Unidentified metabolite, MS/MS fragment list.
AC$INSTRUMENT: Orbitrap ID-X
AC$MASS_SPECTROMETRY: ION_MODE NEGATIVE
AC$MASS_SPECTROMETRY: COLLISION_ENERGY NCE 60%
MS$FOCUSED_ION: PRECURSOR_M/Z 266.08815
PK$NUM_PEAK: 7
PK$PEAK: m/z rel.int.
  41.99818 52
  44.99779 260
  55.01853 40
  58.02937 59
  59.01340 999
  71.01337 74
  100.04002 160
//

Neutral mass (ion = [M+HCOO]-): 266.08815 - 44.9982 = 221.0899 Da.
5 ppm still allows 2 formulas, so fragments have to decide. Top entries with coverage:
C8H15NO6 0.0 ppm, 100%
C9H19NOS2 -3.9 ppm, 100%
Rather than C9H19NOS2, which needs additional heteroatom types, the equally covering C8H15NO6 is selected (0.0 ppm, RDBE 2).
MS2 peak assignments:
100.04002 C4H6NO2-, loss of C5H10O6
71.01337 C3H3O2-, loss of C6H13NO6
59.01340 C2H3O2-, loss of C7H13NO6; acetate or sugar cross-ring ion
58.02937 C2H4NO-, loss of C7H12O7
55.01853 C3H3O-, loss of C6H13NO7
44.99779 CHO2-, loss of C8H15NO6
41.99818 CNO-, loss of C8H16O7; cyanate
Class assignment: Organooxygen compounds / Carbohydrates and carbohydrate conjugates
What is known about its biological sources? Homo sapiens, Escherichia coli, Caenorhabditis elegans
It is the C8H15NO6 compound drawn as CC(=O)NC1C(O)OC(CO)C(O)C1O.
